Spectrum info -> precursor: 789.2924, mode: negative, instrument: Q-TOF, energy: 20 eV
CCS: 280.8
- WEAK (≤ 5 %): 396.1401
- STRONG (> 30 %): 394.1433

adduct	[2M-H]-
formula	C21H22ClN5O
precursor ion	C42H43Cl2N10O2-
fragments	394.1433 C21H21ClN5O-
